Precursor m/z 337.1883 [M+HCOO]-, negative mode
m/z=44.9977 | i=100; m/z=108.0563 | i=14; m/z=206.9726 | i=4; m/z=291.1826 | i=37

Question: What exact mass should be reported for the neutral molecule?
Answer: 292.1899
Question: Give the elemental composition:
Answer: C15H24N4O2
Question: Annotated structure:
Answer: CC(Cn1cc(C2CC2)nn1)NC(=O)C1(C)CCCOC1
Question: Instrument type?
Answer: Orbitrap ID-X
Question: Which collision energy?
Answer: NCE 20
